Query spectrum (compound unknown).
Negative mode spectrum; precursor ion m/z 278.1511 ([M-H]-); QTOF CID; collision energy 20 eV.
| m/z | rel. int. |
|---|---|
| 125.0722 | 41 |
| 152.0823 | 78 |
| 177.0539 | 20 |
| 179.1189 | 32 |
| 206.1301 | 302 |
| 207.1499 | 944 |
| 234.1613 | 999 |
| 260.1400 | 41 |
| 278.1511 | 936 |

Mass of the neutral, [M-H]- basis: 278.1511 + 1.0073 = 279.1584 Da
12 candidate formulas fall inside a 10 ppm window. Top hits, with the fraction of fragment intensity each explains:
C14H21N3O3 +0.3 ppm, 97%
C9H22ClN7O +3.4 ppm, 18%
C8H22N7O2P +4.0 ppm, 59%
C12H20F3N3O +9.1 ppm, 45%
Fragment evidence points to C14H21N3O3; deviation +0.3 ppm, 6 rings plus double bonds.
My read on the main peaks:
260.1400 C14H18N3O2-, loss of water (H2O)
234.1613 C13H20N3O-, loss of carbon dioxide (CO2)
206.1301 C11H16N3O-, loss of C3H4O2
152.0823 C7H10N3O-, loss of C7H10O2
125.0722 C6H9N2O-, loss of C8H11NO2
Name: 2-[N-cyclohexyl-1-(1-ethyl-1H-pyrazol-4-yl)formamido]acetic acid; Formula: C14H21N3O3; SMILES: CCn1cc(C(=O)N(CC(=O)O)C2CCCCC2)cn1
